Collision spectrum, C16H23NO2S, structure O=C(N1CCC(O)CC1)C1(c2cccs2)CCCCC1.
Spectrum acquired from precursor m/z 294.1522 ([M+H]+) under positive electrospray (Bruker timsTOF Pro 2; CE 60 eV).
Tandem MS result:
[79.055, 4.4]; [81.071, 5.3]; [84.081, 2.9]; [97.011, 100.0]
[123.027, 7.3]
Collision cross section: 163.7
